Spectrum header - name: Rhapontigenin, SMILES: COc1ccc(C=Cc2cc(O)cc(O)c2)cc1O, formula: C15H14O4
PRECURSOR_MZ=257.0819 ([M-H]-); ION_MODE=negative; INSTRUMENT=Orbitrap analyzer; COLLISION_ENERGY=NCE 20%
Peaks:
x = [172.0525,224.0474,241.0501,242.0579,257.0812];
int = [5,12,96,73,100];
